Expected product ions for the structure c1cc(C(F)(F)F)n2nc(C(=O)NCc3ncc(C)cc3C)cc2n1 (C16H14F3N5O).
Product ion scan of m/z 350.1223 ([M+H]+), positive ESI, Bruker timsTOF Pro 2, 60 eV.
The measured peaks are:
strong (>30%): 120.0812 [C8H10N+] 77.0385 [C6H5+] 93.0701 91.0545 [C7H7+]
medium (5-30%): 214.0226 [C8H3F3N3O+] 114.0151 103.0549 92.0496 [C6H6N+]
CCS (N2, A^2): 180.1
